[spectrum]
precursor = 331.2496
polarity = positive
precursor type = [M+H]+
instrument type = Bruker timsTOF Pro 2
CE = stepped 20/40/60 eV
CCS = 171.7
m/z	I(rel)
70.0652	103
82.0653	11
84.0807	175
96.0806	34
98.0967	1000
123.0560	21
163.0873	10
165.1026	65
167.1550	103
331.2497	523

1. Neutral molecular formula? C19H30N4O
2. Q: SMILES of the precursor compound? C1CN(CC2CCCN2C)CC1Oc1cccnc1N1CCCC1
